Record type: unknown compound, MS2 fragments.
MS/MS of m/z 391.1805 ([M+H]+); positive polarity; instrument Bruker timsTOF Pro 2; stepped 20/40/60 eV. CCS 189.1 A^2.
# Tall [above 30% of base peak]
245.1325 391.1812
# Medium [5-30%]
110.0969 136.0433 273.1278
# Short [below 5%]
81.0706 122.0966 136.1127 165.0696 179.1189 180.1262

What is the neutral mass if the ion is [M+H]+? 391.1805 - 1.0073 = 390.1732 Da.
Mass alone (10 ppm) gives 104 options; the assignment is C19H26N4O3S, error +1.7 ppm, RDBE 9.
Product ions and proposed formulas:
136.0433 C4H10NO2S+, loss of C15H17N3O
110.0969 C7H12N+, loss of C12H15N3O3S
81.0706 C6H9+, loss of C13H18N4O3S
Bond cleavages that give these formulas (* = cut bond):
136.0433 *CCNS(=O)(=O)CC
110.0969 *N1CC2CCCC2(*)C1
Match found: C19H26N4O3S / CCS(=O)(=O)NCCN1CC2CCCC2(c2nc(-c3ccccc3)no2)C1
